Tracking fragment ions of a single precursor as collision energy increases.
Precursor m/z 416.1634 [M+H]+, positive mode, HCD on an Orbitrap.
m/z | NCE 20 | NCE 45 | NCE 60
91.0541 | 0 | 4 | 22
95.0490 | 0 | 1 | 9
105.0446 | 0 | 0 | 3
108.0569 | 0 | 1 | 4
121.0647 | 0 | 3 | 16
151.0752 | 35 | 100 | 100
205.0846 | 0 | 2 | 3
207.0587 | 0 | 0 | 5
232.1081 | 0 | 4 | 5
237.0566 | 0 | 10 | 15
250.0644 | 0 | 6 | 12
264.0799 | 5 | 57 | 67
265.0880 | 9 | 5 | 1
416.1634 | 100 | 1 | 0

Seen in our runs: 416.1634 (C21H26N3O4S+) tops the low-energy scan, 151.0752 (C9H11O2+) tops the high-energy scan.
Fragments	264.0799 C12H14N3O2S+; 250.0644 C11H12N3O2S+; 151.0752 C9H11O2+; 121.0647 C8H9O+; 91.0541 C7H7+
Formula	C21H25N3O4S
Smiles	CCCc1cnc2c(c1SCc1cc(OC)cc(OC)c1)c(=O)n(C)c(=O)n2C
